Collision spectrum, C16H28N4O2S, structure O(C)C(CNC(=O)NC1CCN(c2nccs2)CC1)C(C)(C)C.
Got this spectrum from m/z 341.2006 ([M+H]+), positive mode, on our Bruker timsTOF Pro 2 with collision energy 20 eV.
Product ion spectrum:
Mass:
210.070 341.201 184.091 132.139 309.175 167.065 239.097
relative abundance:
1000 824 170 84 72 59 35
